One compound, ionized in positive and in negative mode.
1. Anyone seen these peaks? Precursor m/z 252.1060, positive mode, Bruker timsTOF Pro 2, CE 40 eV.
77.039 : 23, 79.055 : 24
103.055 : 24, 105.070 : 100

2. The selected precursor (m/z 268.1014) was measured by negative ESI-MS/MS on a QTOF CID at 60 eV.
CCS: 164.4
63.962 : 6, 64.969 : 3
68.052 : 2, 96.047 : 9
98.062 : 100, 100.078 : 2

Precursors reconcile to 269.1093 from 252.1060 as [M+H-H2O]+, 269.1087 from 268.1014 as [M-H]-.
FORMULA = C13H19NO3S
FRAGMENTS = from the [M+H-H2O]+ precursor, 105.070 C8H9+, 103.055 C8H7+, 79.055 C6H7+, 77.039 C6H5+
SMILES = O=S(=O)(CCc1ccccc1)NC1CCCC1O
